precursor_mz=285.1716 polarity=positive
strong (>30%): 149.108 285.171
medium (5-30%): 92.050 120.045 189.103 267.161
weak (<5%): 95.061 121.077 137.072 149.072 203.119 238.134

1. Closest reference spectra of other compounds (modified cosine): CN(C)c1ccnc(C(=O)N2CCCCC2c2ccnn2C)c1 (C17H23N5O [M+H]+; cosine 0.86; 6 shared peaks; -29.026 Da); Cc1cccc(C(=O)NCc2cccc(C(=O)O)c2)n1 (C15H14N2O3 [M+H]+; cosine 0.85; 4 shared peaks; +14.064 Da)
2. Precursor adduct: [M+H]+
3. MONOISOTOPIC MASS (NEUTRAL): 284.1637
4. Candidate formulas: C13H21FN4O2 (-1.9 ppm), C16H20N4O (+2.2 ppm), C8H24N6O3S (+4.4 ppm), C11H20F4N4 (+6.7 ppm), C12H26ClFN2O2 (-8.3 ppm); 17 CHNOPSFCl formulas within 10 ppm
5. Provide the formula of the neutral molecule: C16H20N4O
6. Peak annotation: 267.161 C16H19N4+; 189.103 C11H13N2O+; 149.108 C9H13N2+; 120.045 C7H6NO+; 92.050 C6H6N+
7. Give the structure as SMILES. Cc1cccc(C(=O)N2CCCCC2c2ccnn2C)n1
8. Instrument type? Bruker timsTOF Pro 2
9. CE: 20 eV
10. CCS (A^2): 172.1
